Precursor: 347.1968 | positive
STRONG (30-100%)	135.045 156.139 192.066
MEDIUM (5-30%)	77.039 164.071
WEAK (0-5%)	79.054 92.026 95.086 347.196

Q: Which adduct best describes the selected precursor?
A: [M+H]+
Q: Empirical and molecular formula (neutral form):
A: C19H26N2O4
Q: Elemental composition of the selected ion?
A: C19H27N2O4+
Q: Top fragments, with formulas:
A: 192.066 C10H10NO3+; 156.139 C9H18NO+; 135.045 C8H7O2+
Q: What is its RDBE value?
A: 8
Q: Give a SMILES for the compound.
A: COc1ccccc1C(=O)NCC(=O)N1CCOC2(CCCCC2)C1
Q: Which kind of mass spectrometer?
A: Bruker timsTOF Pro 2
Q: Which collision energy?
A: 20/40/60 eV combined
Q: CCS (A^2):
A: 185.1
